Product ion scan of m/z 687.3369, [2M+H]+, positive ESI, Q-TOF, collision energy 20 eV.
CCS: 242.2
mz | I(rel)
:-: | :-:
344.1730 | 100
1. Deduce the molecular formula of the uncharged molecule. C17H21N5O3
2. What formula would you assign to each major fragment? 344.1730 C17H22N5O3+
